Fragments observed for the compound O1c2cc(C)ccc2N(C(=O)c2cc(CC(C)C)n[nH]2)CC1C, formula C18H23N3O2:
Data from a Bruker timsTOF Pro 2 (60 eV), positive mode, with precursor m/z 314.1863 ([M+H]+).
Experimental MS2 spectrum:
peak	Peak m/z	Relative intensity	label
1	67.030	3	C3H3N2+
2	77.039	4	C6H5+
3	79.029	5	C4H3N2+
4	80.037	31	C4H4N2+
5	82.066	3
6	108.032	69	C5H4N2O+
7	121.040	5	C6H5N2O+
8	134.060	6	C8H8NO+
9	151.087	100	C8H11N2O+
CCS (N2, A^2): 175.8
